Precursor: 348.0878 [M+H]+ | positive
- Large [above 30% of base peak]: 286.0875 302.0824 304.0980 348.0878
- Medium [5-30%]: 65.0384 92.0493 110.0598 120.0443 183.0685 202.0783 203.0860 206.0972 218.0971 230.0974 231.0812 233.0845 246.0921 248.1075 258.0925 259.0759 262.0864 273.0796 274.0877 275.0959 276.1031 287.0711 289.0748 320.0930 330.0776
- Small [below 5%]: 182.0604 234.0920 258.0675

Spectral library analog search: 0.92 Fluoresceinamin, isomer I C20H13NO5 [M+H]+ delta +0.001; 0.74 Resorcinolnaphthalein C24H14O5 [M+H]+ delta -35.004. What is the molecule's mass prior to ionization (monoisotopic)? 347.0794. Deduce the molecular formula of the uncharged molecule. C20H13NO5. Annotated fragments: 304.0980 C19H14NO3+, 302.0824 C19H12NO3+, 286.0875 C19H12NO2+, 120.0443 C7H6NO+, 92.0493 C6H6N+. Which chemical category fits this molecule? Organoheterocyclic compounds > Benzopyrans > 1-benzopyrans. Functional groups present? lactone; phenol; aniline nitrogen; benzene ring. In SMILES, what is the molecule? Nc1ccc2c(c1)C(=O)OC21c2ccc(O)cc2Oc2cc(O)ccc21. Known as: 5-Aminofluorescein. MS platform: Orbitrap ID-X. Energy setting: NCE 60%.
